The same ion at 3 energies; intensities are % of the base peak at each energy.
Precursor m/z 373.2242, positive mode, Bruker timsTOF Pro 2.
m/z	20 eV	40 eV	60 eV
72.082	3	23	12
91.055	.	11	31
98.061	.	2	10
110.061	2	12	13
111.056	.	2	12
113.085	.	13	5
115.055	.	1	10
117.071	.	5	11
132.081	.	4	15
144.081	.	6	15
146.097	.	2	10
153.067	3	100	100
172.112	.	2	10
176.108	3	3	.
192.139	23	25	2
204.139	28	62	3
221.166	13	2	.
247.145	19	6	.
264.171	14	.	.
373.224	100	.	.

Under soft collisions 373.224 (C20H29N4O3+) leads; under hard collisions 153.067 (C7H9N2O2+) leads.
Q: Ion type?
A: [M+H]+
Q: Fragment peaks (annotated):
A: 264.171 C14H22N3O2+, 247.145 C14H19N2O2+, 221.166 C13H21N2O+, 204.139 C13H18NO+, 192.139 C12H18NO+, 172.112 C12H14N+, 153.067 C7H9N2O2+, 146.097 C10H12N+
Q: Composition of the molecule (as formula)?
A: C20H28N4O3
Q: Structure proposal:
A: CCN1CCOC(CNC(=O)NCc2c(C)noc2C)C1c1ccccc1
